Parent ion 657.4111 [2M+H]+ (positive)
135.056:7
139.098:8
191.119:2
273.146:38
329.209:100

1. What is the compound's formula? C17H24N6O
2. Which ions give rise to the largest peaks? 329.209 C17H25N6O+, 273.146 C13H17N6O+, 139.098 C6H11N4+
3. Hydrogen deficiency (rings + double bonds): 9
4. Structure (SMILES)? Cc1nnc2n1CCN(C(=O)c1cc(C3CC3)nn1C(C)(C)C)C2
5. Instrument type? Bruker timsTOF Pro 2
6. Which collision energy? stepped 20/40/60 eV
7. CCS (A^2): 264.2
